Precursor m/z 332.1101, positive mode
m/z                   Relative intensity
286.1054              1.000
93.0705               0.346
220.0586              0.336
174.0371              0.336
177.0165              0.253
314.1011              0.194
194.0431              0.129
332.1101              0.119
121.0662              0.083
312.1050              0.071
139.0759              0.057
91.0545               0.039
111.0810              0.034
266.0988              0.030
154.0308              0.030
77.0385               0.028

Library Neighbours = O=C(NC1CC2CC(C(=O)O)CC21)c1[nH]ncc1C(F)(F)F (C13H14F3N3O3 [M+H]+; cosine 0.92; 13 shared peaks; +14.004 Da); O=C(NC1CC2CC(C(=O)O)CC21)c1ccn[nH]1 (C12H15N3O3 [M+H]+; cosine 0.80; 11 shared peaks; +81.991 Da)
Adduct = [M+H]+
Formula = C15H16F3NO4
Groups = carboxylic acid, amide, furan, trifluoromethyl
Smiles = FC(F)(F)c1coc(C)c1C(=O)NC1CC2CC(C(=O)O)CC21
Instrument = Bruker timsTOF Pro 2
Collision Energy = 20 eV
Ccs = 169.0
